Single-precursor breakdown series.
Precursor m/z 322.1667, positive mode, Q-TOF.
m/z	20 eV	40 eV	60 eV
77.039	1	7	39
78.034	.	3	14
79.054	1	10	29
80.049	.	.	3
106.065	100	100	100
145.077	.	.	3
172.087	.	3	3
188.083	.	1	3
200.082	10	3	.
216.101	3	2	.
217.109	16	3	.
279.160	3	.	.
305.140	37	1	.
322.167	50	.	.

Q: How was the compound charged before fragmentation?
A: [M+H]+
Q: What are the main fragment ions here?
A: 305.140 C18H17N4O+, 217.109 C11H13N4O+, 106.065 C7H8N+, 78.034 C5H4N+, 77.039 C6H5+
Q: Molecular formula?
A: C18H19N5O
Q: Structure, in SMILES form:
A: Cc1cnn(-c2ccc(C(N)=O)cc2NCc2cccnc2C)c1
